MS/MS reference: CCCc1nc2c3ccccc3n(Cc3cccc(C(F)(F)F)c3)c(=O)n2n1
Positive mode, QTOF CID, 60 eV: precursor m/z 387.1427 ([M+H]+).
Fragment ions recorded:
159.042, 100 "C8H6F3+"
109.045, 33
139.036, 6
119.030, 6
Ion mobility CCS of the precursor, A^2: 188.2
